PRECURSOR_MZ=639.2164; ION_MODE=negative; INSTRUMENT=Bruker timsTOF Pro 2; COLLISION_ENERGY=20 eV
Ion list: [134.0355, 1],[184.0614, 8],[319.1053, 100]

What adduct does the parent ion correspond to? [2M-H]-
Formula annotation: C14H16N4O5
2D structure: O=C(O)C1COCCN1C(=O)CCn1nc2ccccn2c1=O
